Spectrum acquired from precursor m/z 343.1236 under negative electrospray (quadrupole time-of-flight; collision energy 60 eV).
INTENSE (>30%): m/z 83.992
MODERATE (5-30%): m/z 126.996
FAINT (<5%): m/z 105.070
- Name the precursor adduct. [M-H]-
- Monoisotopic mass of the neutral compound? 344.1307
- Formula: C17H20N4O2S
- Sum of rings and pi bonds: 10
- Does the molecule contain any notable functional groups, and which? amide, urea, benzene ring, thiazole
- Can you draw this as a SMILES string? CCC1Cc2ccccc2CN1C(=O)NCc1nc(C(N)=O)cs1
